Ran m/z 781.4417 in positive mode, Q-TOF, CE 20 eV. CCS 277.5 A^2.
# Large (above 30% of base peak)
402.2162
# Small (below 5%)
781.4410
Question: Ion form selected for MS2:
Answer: [2M+Na]+
Question: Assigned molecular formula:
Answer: C23H29N3O2
Question: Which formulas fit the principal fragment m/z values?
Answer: 402.2162 C23H29N3NaO2+
